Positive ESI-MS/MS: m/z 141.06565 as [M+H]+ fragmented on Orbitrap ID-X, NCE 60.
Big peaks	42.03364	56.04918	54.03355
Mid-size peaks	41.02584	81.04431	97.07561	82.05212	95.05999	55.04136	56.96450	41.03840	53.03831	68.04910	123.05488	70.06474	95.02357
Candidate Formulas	C6H8N2O2 (-1.5 ppm)
Formula	C6H8N2O2
Precursor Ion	C6H9N2O2+
Fragments	97.07561 C5H9N2+, 82.05212 C4H6N2+, 81.04431 C4H5N2+
Smiles	Cc1cnn(C)c1C(=O)O
Name	1,4-dimethyl-1H-pyrazole-5-carboxylic acid
